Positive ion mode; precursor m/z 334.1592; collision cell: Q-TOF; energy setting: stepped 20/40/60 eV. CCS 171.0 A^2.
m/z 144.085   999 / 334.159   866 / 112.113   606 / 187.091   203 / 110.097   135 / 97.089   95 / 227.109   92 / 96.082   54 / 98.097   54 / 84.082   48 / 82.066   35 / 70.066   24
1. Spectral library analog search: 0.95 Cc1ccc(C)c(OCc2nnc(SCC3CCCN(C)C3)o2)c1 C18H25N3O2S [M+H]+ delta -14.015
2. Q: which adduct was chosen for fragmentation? [M+H]+
3. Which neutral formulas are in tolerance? C17H23N3O2S (+2.5 ppm), C9H22ClF2N7O2 (+8.3 ppm), C22H23NS (-9.6 ppm); 48 CHNOPSFCl formulas within 10 ppm
4. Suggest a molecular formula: C17H23N3O2S
5. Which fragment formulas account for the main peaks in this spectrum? 187.091 C8H15N2OS+; 144.085 C7H14NS+; 112.113 C7H14N+; 110.097 C7H12N+; 98.097 C6H12N+; 97.089 C6H11N+; 96.082 C6H10N+; 84.082 C5H10N+
6. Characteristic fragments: 84.082 = tetrahydropyridinium (piperidine type)
7. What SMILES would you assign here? Cc1cccc(OCc2nnc(SCC3CCCN(C)C3)o2)c1
8. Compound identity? 1-methyl-3-[({5-[(3-methylphenoxy)methyl]-1,3,4-oxadiazol-2-yl}sulfanyl)methyl]piperidine
